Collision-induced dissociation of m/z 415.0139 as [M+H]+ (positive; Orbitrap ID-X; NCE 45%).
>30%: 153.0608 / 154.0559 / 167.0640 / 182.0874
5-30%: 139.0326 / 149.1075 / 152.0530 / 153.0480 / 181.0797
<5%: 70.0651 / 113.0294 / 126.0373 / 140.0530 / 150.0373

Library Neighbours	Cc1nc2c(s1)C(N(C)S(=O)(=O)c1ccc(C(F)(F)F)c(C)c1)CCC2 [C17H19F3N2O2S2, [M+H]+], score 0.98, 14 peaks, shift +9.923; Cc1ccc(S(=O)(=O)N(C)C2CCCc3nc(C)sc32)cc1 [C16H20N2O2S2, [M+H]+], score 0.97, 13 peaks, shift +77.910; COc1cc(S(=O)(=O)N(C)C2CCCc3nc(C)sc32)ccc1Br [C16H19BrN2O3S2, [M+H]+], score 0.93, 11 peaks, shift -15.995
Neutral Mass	414.0071
Formula	C16H19BrN2O2S2
Rdbe	8
Smiles	Cc1ccc(Br)c(S(=O)(=O)N(C)C2CCCc3nc(C)sc32)c1
Name	2-bromo-N,5-dimethyl-N-(2-methyl-4,5,6,7-tetrahydro-1,3-benzothiazol-7-yl)benzene-1-sulfonamide
